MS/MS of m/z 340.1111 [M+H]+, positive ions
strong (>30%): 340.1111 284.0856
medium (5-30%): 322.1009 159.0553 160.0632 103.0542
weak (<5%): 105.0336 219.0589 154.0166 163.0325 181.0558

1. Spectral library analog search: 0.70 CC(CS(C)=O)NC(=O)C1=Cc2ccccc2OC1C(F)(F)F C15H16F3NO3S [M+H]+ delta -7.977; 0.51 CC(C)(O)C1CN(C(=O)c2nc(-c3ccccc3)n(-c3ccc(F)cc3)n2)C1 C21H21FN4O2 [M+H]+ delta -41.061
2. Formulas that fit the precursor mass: C18H17N3O2S (-1.0 ppm), C11H22F4NO2PS (-2.0 ppm), C18H14F5N (-2.4 ppm), C10H16ClF2N7O2 (+4.8 ppm); 36 CHNOPSFCl formulas within 5 ppm
3. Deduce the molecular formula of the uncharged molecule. C18H17N3O2S
4. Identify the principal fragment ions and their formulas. 322.1009 C18H16N3OS+, 284.0856 C15H14N3OS+, 160.0632 C9H8N2O+, 159.0553 C9H7N2O+, 105.0336 C7H5O+
5. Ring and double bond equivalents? 12
6. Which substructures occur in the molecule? amide, thioether, benzene ring
7. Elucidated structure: CCC(=O)Nc1ccc(SCc2nnc(-c3ccccc3)o2)cc1
8. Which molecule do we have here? N-(4-{[(5-PHENYL-1,3,4-OXADIAZOL-2-YL)METHYL]SULFANYL}PHENYL)PROPANAMIDE
9. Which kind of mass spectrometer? Orbitrap ID-X
10. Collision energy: NCE 20%
